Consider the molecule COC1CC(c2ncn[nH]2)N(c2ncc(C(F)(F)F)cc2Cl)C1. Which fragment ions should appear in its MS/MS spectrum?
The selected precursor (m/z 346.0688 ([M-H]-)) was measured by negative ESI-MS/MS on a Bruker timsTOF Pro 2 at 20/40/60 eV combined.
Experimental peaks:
(106.0404 20);
(112.0001 7);
(118.0405 3);
(139.0113 4);
(159.0171 26);
(174.9876 12);
(191.0351 4);
(194.9942 100);
(278.0667 5);
(294.0374 5);
(314.0422 38);
(346.0671 11)
